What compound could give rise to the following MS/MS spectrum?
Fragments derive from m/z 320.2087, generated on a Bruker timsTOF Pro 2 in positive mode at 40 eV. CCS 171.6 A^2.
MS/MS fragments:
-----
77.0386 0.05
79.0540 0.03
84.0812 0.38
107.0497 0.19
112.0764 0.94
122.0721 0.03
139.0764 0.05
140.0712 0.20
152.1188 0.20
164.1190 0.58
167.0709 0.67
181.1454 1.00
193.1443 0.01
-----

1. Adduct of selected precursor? [M+H]+
2. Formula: C16H25N5O2
3. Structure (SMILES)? O=C(CN1CCCCC1=O)NCCc1nnc2n1CCCCC2
